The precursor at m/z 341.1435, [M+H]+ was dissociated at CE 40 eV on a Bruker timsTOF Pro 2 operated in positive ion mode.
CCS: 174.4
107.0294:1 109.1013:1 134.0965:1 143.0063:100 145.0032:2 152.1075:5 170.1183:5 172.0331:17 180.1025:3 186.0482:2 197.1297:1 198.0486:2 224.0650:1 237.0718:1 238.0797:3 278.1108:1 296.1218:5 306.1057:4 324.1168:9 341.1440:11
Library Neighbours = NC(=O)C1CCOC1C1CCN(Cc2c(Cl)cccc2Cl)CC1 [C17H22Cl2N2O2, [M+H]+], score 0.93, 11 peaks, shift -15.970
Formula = C17H22ClFN2O2
Neutral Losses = H3N (ammonia) to 324.1168, CH3NO (formamide (or NH3 + CO)) to 296.1218
Smiles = NC(=O)C1CCOC1C1CCN(Cc2cccc(Cl)c2F)CC1
